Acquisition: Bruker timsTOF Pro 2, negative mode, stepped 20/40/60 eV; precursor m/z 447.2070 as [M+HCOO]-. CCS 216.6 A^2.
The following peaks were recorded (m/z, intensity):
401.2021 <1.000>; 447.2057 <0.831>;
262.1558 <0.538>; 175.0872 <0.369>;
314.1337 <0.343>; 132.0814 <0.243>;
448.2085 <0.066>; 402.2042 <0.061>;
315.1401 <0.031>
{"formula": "C21H30N4O2S", "smiles": "Cc1ccc(C(CN2CCOCC2)NC(=O)NCCc2sc(C)nc2C)cc1"}
